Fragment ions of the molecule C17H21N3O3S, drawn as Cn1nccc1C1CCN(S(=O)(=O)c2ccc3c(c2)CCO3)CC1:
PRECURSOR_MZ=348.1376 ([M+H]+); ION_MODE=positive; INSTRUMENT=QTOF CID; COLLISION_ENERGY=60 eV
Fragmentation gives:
abundant (> 30 %): 91.055; 109.076; 119.050; 123.092; 135.044. less abundant (5–30 %): 65.039; 77.039; 95.061; 107.050. low abundance (≤ 5 %): 79.054; 82.065; 83.061; 121.076; 137.107; 147.056; 164.119.
Collision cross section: 187.7
